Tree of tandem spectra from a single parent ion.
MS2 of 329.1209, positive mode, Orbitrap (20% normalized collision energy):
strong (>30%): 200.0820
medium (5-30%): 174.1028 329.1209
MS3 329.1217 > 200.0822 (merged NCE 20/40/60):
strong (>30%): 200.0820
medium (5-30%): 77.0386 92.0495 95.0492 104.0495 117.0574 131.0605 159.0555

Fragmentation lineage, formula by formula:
C17H15F2N4O+ -(C6H5F2N)-> C11H10N3O+
{"adduct": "[M+H]+", "formula": "C17H14F2N4O", "smiles": "Cc1cc(NC(=O)Nc2ccc(F)c(F)c2)n(-c2ccccc2)n1"}
